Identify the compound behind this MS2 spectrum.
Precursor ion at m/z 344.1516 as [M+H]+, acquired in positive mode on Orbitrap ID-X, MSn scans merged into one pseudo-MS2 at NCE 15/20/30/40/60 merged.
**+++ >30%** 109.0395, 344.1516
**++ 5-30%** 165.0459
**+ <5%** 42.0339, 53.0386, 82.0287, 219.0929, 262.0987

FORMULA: C17H18FN5O2
GROUPS: amide, benzene ring, piperidine, pyrazole, aryl fluoride
SMILES: Cn1cc(C(=O)NC2CCN(c3nc4c(F)cccc4o3)CC2)cn1
